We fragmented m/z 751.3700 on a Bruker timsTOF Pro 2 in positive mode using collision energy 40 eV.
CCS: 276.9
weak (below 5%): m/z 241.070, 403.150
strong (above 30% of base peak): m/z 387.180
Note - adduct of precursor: [2M+Na]+. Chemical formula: C21H24N4O2. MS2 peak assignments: 387.180 C21H24N4NaO2+, 241.070 C10H10N4NaO2+. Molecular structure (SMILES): CCCc1ccc(C(C)N(CC(N)=O)C(=O)c2ccc3cc[nH]c3n2)cc1. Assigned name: 2-{N-[1-(4-propylphenyl)ethyl]-1-{1H-pyrrolo[2,3-b]pyridin-6-yl}formamido}acetamide.
